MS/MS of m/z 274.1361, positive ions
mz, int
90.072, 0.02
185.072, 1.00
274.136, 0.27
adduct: [M+H]+
candidate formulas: C17H20ClN (+1.5 ppm), C15H16FN3O (+4.0 ppm), C10H22F2NO3P (-6.3 ppm), C12H20FN3OS (-8.4 ppm), C8H13F2N9 (+9.6 ppm); 15 CHNOPSFCl formulas within 10 ppm
formula: C15H16FN3O
groups: amide, benzene ring, pyrazole
smiles: Cc1c(-c2ccccc2)n[nH]c1C(=O)N1CC(CF)C1
instrument: Bruker timsTOF Pro 2
collision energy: 20 eV
